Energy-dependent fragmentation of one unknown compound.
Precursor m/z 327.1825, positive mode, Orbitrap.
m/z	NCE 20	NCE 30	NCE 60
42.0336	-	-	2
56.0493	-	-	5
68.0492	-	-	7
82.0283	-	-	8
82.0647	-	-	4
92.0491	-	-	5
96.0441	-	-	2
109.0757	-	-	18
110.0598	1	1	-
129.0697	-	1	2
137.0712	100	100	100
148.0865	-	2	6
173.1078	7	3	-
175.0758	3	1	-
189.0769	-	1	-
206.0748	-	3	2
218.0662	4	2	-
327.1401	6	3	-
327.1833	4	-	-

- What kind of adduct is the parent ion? [M+H]+
- Identify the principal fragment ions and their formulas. 137.0712 C7H9N2O+; 109.0757 C6H9N2+
- Chemical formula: C18H22N4O2
- Structure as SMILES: CCc1nn(C)cc1C(=O)NC1CCC(=O)NC1c1ccccc1
- Name: rac-3-ethyl-1-methyl-N-[(2R,3S)-6-oxo-2-phenylpiperidin-3-yl]-1H-pyrazole-4-carboxamide
